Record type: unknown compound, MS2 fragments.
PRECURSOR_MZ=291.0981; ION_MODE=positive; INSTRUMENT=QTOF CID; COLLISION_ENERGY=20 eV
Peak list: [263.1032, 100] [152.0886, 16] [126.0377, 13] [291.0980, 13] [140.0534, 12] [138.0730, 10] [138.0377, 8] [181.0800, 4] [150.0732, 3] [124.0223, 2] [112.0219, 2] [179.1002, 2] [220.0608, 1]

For [M+H]+ the neutral molecule weighs 291.0981 - 1.0073 = 290.0908.
formula_candidates=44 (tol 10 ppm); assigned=C12H16F2N2O2S; error=+2.6 ppm; rdbe=5
Breaking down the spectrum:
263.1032 C11H17F2N2OS+, loss of carbon monoxide (CO)
152.0886 C6H12F2NO+, loss of C6H5NOS
138.0730 C5H10F2NO+, loss of C7H7NOS
138.0377 C7H8NS+, loss of C5H9F2NO2
126.0377 C6H8NS+, loss of C6H9F2NO2
Fragment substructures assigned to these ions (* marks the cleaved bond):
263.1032 *CN(CCOCC(F)F)CCN(*)c1cccs1
126.0377 *CCN(*)c1cccs1
The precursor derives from 4-[2-(2,2-difluoroethoxy)ethyl]-1-(thiophen-2-yl)piperazin-2-one (C12H16F2N2O2S), SMILES O=C1CN(CCOCC(F)F)CCN1c1cccs1.
